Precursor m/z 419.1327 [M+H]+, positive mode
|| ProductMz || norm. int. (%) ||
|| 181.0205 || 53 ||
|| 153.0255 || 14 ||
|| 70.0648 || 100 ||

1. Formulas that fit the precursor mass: C20H17F3N4O3 (+0.4 ppm), C16H27N4O3PS2 (-1.9 ppm), C17H18F4N4O4 (-2.4 ppm), C17H33Cl2O3PS (-2.6 ppm); 106 CHNOPSFCl formulas within 5 ppm
2. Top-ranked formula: C20H17F3N4O3
3. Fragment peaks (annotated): 181.0205 C8H3F2N2O+, 153.0255 C7H3F2N2+, 70.0648 C4H8N+
4. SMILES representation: COc1ccc(NC(=O)N2CCCC2c2nc(-c3ccc(F)cc3F)no2)cc1F
5. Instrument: Orbitrap ID-X
6. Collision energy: NCE 60%
